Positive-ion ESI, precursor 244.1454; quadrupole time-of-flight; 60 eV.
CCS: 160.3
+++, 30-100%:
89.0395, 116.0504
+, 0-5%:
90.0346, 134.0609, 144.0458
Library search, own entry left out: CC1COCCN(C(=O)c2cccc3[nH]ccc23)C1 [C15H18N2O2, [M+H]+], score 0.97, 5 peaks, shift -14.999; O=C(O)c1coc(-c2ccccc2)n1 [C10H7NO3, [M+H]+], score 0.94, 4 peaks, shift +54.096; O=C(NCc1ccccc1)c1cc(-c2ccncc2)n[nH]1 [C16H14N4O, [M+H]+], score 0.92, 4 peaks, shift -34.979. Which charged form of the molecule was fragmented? [M+H]+. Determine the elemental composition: C14H17N3O. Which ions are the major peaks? 116.0504 C8H6N+. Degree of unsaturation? 8. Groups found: amide, secondary amine, benzene ring, indole, piperazine. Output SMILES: CC1CN(C(=O)c2cccc3cc[nH]c23)CCN1.
